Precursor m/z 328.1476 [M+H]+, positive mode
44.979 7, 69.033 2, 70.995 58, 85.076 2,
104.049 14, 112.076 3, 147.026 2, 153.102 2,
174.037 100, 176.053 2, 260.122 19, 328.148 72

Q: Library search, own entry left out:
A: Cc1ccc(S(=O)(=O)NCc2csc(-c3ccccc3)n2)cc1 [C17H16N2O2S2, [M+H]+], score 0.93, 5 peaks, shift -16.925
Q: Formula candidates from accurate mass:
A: C17H23ClFNO2 (+0.6 ppm), C18H21N3OS (-0.6 ppm), C10H25N5O3S2 (+1.4 ppm), C15H19F2N3O3 (+2.7 ppm), C11H18FN9S (+4.1 ppm); 18 CHNOPSFCl formulas within 5 ppm
Q: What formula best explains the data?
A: C18H21N3OS
Q: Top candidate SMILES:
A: c1ccccc1-c1nc(CN2CCN(C(=O)C3CC3)CC2)cs1
Q: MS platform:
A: Orbitrap ID-X
Q: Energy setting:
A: NCE 20/30/60 merged
